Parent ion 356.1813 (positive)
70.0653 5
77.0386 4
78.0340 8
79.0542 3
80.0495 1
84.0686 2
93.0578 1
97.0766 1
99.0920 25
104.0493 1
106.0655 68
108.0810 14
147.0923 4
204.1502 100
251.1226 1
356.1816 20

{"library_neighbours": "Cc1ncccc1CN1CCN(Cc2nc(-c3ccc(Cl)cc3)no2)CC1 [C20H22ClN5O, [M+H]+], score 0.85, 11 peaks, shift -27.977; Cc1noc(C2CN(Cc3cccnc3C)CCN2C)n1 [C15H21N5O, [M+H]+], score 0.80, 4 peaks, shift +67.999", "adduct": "[M+H]+", "formula": "C15H20F3N7", "fragments": "204.1502 C12H18N3+, 108.0810 C7H10N+, 106.0655 C7H8N+, 99.0920 C5H11N2+, 78.0340 C5H4N+", "smiles": "CC(c1cccnc1)N1CCN(Cc2nnnn2CC(F)(F)F)CC1", "instrument": "Bruker timsTOF Pro 2", "collision_energy": "stepped 20/40/60 eV", "ccs": "175.6"}
